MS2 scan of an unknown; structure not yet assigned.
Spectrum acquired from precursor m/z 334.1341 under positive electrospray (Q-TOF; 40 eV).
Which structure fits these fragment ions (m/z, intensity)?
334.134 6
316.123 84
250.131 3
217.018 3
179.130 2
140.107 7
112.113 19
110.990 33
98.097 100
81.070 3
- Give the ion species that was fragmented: [M+H]+
- From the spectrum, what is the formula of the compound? C15H19N5O2S
- Molecular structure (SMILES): O=C(Nc1ncn(CC(=O)N2CCCCCC2)n1)c1cccs1
